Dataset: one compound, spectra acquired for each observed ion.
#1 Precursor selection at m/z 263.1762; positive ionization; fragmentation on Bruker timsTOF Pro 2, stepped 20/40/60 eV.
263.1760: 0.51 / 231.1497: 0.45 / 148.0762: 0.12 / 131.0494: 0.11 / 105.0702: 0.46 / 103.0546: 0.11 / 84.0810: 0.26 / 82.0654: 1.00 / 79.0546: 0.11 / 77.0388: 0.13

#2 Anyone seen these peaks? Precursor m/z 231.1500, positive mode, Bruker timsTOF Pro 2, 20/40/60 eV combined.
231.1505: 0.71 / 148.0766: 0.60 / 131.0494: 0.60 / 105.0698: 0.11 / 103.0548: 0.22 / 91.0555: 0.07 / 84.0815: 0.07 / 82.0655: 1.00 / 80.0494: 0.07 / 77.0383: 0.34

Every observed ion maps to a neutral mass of 262.1689 from 263.1762 as [M+H]+, 262.1689 from 231.1500 as [M+H-CH3OH]+.
Question: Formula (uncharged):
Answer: C15H22N2O2
Question: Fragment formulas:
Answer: from the [M+H]+ precursor, 231.1497 C14H19N2O+, 105.0702 C8H9+, 84.0810 C5H10N+, 82.0654 C5H8N+, 77.0388 C6H5+
Question: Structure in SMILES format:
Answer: COCc1cccc(CC(=O)NC2CCNCC2)c1
Question: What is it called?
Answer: 2-[3-(methoxymethyl)phenyl]-N-(piperidin-4-yl)acetamide
